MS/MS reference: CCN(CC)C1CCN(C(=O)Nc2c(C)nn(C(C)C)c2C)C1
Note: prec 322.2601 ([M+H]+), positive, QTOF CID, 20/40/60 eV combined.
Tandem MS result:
x <- c(322.2605, 294.2288, 249.1715, 180.1137, 169.1343, 143.1551, 141.1029, 138.0669, 126.1288, 115.1236, 110.0720, 98.0968, 86.0967, 74.0966, 72.0810, 70.0655)
height <- c(100, 7, 5, 35, 44, 31, 28, 29, 6, 22, 6, 5, 15, 6, 8, 18)
label <- c("C17H32N5O+", "C15H28N5O+", "C13H21N4O+", "C9H14N3O+", "C9H17N2O+", "C8H19N2+", "C7H13N2O+", "C6H8N3O+", "C8H16N+", "C6H15N2+", "C5H8N3+", "C6H12N+", "C5H12N+", "C4H12N+", "C4H10N+", "C4H8N+")
